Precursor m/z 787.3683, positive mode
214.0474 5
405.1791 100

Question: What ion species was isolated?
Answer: [2M+Na]+
Question: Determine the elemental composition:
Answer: C22H26N2O4
Question: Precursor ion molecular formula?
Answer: C44H52N4NaO8+
Question: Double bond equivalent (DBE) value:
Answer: 11
Question: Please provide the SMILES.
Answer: CCC(=O)Nc1ccc(O)c(C(=O)N2CCCC(CO)(c3ccccc3)C2)c1
Question: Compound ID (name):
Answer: N-{4-hydroxy-3-[3-(hydroxymethyl)-3-phenylpiperidine-1-carbonyl]phenyl}propanamide
Question: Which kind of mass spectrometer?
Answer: Bruker timsTOF Pro 2
Question: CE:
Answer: stepped 20/40/60 eV
Question: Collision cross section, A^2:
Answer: 277.3
